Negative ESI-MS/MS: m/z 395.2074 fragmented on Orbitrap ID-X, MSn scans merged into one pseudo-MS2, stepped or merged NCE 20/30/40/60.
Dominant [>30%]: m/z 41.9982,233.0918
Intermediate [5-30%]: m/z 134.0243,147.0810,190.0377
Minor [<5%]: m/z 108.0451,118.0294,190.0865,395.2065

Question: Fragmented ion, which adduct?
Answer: [M-H]-
Question: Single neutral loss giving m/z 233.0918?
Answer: C10H14N2
Question: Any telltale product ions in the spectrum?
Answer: 41.9982 = cyanate
Question: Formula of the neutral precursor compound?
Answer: C22H28N4O3
Question: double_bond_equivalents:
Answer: 11
Question: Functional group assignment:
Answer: amide; phenol; aniline nitrogen; urea; benzene ring; piperazine
Question: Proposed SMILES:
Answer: CC(C)C(NC(=O)N1CCN(c2ccccc2)CC1)C(=O)Nc1ccc(O)cc1
